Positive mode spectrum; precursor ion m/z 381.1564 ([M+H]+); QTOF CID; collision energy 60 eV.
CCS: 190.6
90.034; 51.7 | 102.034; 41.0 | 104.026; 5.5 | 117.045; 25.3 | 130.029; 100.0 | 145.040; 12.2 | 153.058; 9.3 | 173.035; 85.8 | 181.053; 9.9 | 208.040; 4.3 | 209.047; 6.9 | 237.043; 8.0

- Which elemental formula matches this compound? C20H20N4O4
- Candidate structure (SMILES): COc1ccc(C(N)=O)cc1NC(=O)c1ccccc1-c1nc(C(C)C)no1
- Substance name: 4-methoxy-3-{2-[3-(propan-2-yl)-1,2,4-oxadiazol-5-yl]benzamido}benzamide
